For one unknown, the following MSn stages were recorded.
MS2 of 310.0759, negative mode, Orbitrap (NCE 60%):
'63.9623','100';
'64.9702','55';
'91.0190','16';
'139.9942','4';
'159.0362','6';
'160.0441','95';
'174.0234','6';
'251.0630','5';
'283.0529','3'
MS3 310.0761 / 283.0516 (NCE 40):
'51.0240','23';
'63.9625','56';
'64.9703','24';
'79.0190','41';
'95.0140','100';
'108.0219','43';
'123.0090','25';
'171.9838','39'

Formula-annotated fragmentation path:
C14H16NO5S-, minus C2H3 gives C12H13NO5S-
- Precursor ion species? [M-H]-
- Anyone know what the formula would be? C14H17NO5S
- Structure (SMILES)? COc1cc(C(=O)O)ccc1S(=O)(=O)NC1CC=CCC1
